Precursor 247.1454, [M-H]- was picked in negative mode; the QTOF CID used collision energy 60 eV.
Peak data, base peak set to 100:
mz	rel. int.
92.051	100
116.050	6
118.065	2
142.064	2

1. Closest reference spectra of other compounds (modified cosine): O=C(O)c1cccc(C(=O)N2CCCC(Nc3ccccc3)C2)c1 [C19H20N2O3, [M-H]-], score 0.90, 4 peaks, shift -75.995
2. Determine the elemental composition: C14H20N2O2
3. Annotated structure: CCC(C(=O)O)N1CCC(Nc2ccccc2)C1
4. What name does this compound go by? 2-[3-(phenylamino)pyrrolidin-1-yl]butanoic acid
